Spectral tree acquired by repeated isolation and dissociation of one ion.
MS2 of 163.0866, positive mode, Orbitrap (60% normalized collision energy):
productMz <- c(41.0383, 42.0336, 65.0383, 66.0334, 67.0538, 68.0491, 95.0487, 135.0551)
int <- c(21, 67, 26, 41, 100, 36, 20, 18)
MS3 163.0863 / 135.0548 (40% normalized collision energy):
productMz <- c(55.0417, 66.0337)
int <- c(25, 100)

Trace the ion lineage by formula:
C9H11N2O+, minus C2H4 gives C7H7N2O+
{"adduct": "[M+H-H2O]+", "formula": "C9H12N2O2", "smiles": "Cn1nc(C(=O)O)c2c1CCCC2", "name": "1-METHYL-4,5,6,7-TETRAHYDRO-1H-INDAZOLE-3-CARBOXYLIC ACID"}
